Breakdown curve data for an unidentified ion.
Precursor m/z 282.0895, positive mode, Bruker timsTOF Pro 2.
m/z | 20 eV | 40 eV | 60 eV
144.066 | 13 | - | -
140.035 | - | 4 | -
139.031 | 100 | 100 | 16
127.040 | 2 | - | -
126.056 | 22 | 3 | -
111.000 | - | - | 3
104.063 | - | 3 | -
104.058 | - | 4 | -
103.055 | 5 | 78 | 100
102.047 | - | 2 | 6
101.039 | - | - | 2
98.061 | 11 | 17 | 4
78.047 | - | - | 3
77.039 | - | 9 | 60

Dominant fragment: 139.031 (C8H8Cl+) at low energy, 103.055 (C8H7+) at high energy.
adduct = [M+H]+
formula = C14H16ClNO3
smiles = CC(NC(=O)C1(C(=O)O)CCC1)c1cccc(Cl)c1
name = 1-{[(1R)-1-(3-chlorophenyl)ethyl]carbamoyl}cyclobutane-1-carboxylic acid
